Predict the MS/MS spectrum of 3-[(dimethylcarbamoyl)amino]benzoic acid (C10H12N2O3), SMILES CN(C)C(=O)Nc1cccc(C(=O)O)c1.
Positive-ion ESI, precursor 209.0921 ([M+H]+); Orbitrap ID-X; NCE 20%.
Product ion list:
strong (>30%): 46.065 [C2H8N+] 72.044 [C3H6NO+] 120.044 [C7H6NO+] 146.023 [C8H4NO2+] 191.081 [C10H11N2O2+] 209.092 [C10H13N2O3+]
weak (<5%): 164.034 [C8H6NO3+]
